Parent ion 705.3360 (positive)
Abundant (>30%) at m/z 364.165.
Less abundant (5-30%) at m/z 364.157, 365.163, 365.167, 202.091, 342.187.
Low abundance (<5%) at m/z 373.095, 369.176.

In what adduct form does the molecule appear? [2M+Na]+. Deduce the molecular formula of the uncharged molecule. C19H23N3O3. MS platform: Bruker timsTOF Pro 2. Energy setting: 40 eV. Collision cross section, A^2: 268.3.
